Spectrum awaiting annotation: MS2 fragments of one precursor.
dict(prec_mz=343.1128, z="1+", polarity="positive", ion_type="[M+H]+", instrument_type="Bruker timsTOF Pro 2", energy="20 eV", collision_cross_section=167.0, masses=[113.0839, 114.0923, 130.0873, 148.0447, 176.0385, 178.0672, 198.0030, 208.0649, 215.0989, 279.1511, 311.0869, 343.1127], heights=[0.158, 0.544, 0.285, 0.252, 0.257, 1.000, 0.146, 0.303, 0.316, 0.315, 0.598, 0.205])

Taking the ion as [M+H]+, the neutral mass is 343.1128 - 1.0073 = 342.1055 Da.
At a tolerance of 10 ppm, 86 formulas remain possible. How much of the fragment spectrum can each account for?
C14H17F2N4O2P -0.6 ppm, 92%
C13H13F3N6O2 +0.9 ppm, 92%
C15H19FN2O4S +1.7 ppm, 100%
C10H15ClN10O2 -3.7 ppm, 86%
C9H20FN6O3PS +4.7 ppm, 97%
Note: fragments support C15H19FN2O4S best. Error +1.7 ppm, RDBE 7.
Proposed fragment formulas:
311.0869 C14H16FN2O3S+, loss of methanol (CH4O)
208.0649 C7H14NO4S+, loss of C8H6FN
198.0030 C8H5FNO2S+, loss of C7H15NO2
148.0447 C5H10NO2S+, loss of C10H10FNO2
130.0873 C6H12NO2+, loss of C9H8FNO2S
114.0923 C6H12NO+, loss of C9H8FNO3S
113.0839 C6H11NO+, loss of C9H9FNO3S
The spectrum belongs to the C15H19FN2O4S compound COCC1CC(OC)CN1S(=O)(=O)c1c[nH]c2cccc(F)c12.
